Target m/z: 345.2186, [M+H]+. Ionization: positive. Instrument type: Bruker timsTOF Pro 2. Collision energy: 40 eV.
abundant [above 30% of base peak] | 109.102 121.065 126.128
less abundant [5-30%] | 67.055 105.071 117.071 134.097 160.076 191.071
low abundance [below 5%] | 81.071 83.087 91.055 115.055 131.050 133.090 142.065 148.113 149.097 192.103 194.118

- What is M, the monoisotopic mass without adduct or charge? 344.2100
- Report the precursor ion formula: C20H29N2O3+
- Top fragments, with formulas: 126.128 C8H16N+; 121.065 C8H9O+; 109.102 C8H13+
- Peak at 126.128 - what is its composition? C8H16N+
- Which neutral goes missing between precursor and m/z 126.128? C12H13NO3
- What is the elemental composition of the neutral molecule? C20H28N2O3
- Rings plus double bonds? 8
- Which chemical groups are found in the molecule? ester, methoxy, urea, benzene ring
- Assigned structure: COC(=O)C(C)(CNC(=O)NC1CC12CCCCC2)c1ccccc1
- Best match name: methyl 2-methyl-2-phenyl-3-[({spiro[2.5]octan-1-yl}carbamoyl)amino]propanoate
